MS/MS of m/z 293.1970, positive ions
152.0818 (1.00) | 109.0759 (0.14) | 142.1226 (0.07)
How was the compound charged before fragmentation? [M+H]+. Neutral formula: C15H24N4O2. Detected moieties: urea; pyrrolidine; imidazole. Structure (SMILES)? CCn1ccnc1CNC(=O)N1CC(C)(C)C2COCC21. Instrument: Orbitrap ID-X. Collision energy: NCE 30%.
